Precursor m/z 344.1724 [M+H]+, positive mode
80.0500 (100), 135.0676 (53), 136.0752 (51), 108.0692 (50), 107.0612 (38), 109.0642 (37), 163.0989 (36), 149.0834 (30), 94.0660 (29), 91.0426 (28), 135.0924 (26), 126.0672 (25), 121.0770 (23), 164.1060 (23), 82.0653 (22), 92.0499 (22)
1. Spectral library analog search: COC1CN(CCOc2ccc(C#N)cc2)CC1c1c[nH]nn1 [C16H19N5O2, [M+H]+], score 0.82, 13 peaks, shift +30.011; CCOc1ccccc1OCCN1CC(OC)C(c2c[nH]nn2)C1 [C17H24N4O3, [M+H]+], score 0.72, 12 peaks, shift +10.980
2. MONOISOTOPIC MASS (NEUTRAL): 343.1644
3. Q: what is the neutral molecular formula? C17H21N5O3
4. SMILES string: COc1cc(C#N)ccc1OCCN1CC(OC)C(c2c[nH]nn2)C1
5. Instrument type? Bruker timsTOF Pro 2
6. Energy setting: 40 eV
7. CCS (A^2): 184.2
